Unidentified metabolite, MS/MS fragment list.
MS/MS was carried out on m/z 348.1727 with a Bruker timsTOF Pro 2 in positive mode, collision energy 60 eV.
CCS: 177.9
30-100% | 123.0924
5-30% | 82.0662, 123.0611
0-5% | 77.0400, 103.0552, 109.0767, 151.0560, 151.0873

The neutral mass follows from [M+H]+ as 348.1727 - 1.0073 = 347.1654 Da.
Taking C18H22FN3O3 from the 52 candidates at 10 ppm (+2.6 ppm error, RDBE 9).
Fragment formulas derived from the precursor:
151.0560 C9H8FO+, loss of C9H15N3O2
123.0611 C8H8F+, loss of C10H15N3O3
Answer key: N-[2-(6-fluoro-2,4-dihydro-1,3-benzodioxin-8-yl)ethyl]-2-(1,3,5-trimethyl-1H-pyrazol-4-yl)acetamide (C18H22FN3O3); SMILES Cc1nn(C)c(C)c1CC(=O)NCCc1cc(F)cc2c1OCOC2
